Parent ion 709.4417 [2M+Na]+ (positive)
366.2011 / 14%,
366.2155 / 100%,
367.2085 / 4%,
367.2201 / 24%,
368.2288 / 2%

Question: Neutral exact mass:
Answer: 343.2260
Question: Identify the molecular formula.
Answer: C20H29N3O2
Question: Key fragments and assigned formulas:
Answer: 366.2155 C20H29N3NaO2+
Question: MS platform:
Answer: Bruker timsTOF Pro 2
Question: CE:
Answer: stepped 20/40/60 eV
Question: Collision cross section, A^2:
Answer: 278.4
